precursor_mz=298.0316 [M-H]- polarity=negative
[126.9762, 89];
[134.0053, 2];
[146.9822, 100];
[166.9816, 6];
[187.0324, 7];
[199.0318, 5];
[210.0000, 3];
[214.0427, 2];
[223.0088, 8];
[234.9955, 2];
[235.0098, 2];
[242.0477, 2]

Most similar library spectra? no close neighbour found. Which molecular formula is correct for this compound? C11H8ClF2N5O. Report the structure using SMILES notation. O=C(NC1(c2nnn[nH]2)CC1)c1cc(F)c(Cl)cc1F. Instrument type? Bruker timsTOF Pro 2. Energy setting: 40 eV. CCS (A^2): 164.0.
